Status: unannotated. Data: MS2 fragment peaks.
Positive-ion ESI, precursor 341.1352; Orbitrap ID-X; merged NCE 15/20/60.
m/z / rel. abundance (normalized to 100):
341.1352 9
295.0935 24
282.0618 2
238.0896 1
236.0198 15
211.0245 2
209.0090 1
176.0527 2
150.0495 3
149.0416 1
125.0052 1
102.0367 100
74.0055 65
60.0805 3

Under [M+H]+, neutral M equals 341.1352 - 1.0073 = 340.1279 Da.
Filtering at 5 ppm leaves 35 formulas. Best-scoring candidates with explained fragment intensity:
C16H24N2O2S2 0.0 ppm, 25%
C12H20F3N4O2P +1.0 ppm, 21%
C10H17N10O2P +1.7 ppm, 21%
C9H21FN8OS2 +4.5 ppm, 23%
Fragment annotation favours C16H24N2O2S2, with a 0.0 ppm error and RDBE of 6.
Major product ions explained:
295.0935 C14H19N2OS2+, loss of ethanol (C2H6O)
236.0198 C11H10NOS2+, loss of C5H15NO
102.0367 C4H8NS+, loss of C12H17NO2S
74.0055 C2H4NS+, loss of C14H21NO2S
60.0805 C3H10N+, loss of C13H15NO2S2
Cleavage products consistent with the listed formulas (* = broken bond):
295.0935 *C(=O)c1c(NC(=S)N(C)CC)sc2c1C(C)CCC2
236.0198 *C(=O)c1c(NC(*)=S)sc2c1C(C)CCC2
102.0367 *C(=S)N(C)CC
74.0055 *C(=S)N(*)C
We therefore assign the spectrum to CCOC(=O)c1c(NC(=S)N(C)CC)sc2c1C(C)CCC2, a compound of formula C16H24N2O2S2.
